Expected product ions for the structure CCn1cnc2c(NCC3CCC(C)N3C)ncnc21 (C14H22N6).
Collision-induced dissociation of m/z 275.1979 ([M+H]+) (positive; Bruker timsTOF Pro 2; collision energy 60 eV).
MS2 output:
68.049 11
70.065 34
79.054 14
81.070 14
82.065 43
84.081 23
94.039 5
96.081 14
97.089 16
98.096 30
110.098 8
112.112 100
119.035 18
121.050 8
136.061 9
148.062 7
150.078 4
160.063 7
174.077 12
188.094 5
